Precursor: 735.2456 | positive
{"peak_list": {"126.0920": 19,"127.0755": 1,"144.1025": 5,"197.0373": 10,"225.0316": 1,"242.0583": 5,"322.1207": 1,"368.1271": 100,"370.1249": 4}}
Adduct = [2M+H]+
Formula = C18H22ClNO5
Groups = carboxylic acid, amide, benzene ring, aryl chloride
Smiles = C1COc2cc(CC(=O)NC3CCC(C(=O)O)CC3)cc(Cl)c2OC1
Instrument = Bruker timsTOF Pro 2
Collision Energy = stepped 20/40/60 eV
Ccs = 272.6
